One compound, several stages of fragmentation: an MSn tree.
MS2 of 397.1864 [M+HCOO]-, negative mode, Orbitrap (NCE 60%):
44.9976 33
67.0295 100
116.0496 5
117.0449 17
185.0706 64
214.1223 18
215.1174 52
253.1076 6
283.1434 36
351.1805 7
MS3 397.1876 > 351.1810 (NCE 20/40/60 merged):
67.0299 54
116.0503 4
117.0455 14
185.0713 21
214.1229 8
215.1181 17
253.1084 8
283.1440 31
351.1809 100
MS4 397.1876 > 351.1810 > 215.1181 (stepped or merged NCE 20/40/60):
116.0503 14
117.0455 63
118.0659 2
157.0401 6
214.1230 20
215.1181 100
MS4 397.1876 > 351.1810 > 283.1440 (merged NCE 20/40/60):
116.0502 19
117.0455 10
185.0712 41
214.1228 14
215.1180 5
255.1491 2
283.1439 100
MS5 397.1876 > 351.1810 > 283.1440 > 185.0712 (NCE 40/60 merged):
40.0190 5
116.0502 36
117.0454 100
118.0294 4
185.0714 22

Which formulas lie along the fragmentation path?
C21H25N4O4- -(CH2O2)-> C20H23N4O2- -(C3H4N2)-> C17H19N2O2- -(C6H10O)-> C11H9N2O-
{"formula": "C20H24N4O2", "name": "3,3-DIMETHYL-N-(4-{5-METHYL-4-[(1H-PYRAZOL-1-YL)METHYL]-1,3-OXAZOL-2-YL}PHENYL)BUTANAMIDE", "smiles": "Cc1oc(-c2ccc(NC(=O)CC(C)(C)C)cc2)nc1Cn1cccn1"}
